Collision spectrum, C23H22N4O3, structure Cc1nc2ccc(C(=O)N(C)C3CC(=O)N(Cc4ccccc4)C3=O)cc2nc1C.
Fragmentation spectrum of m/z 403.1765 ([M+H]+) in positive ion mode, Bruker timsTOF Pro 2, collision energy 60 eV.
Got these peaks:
[
157.077(100) = C10H9N2+
185.072(31) = C11H9N2O+
142.053(14) = C9H6N2+
159.092(14) = C10H11N2+
130.066(11) = C9H8N+
91.055(11) = C7H7+
216.113(6) = C12H14N3O+
156.068(6) = C10H8N2+
110.024(5) = C5H4NO2+
117.046(5)
116.050(4) = C8H6N+
103.055(4)
]
